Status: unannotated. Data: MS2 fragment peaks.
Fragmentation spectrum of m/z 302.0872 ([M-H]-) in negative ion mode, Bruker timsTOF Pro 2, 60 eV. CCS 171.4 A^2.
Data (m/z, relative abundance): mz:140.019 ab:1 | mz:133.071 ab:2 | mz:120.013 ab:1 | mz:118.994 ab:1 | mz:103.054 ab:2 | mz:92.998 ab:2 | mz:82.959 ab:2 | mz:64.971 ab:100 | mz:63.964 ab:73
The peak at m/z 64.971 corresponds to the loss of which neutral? C13H16FNO2
Formula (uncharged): C13H18FNO4S
Rings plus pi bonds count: 5
Molecular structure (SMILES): CC(C)c1ccc(C(=O)O)cc1S(=O)(=O)N(C)CCF
